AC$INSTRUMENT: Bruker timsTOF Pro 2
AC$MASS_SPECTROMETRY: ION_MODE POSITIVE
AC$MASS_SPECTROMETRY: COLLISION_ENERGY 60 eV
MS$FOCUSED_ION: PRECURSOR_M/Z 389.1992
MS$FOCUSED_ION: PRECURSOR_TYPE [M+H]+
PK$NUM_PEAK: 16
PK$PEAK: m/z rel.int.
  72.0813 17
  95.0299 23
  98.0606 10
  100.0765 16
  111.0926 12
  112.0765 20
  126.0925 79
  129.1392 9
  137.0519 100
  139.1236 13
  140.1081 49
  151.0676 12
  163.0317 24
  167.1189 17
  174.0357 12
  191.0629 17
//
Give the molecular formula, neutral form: C20H25FN4O3
SMILES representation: CCN1CCN(C(=O)CCCc2nc(-c3ccc(F)cc3)no2)C(C)(C)C1=O
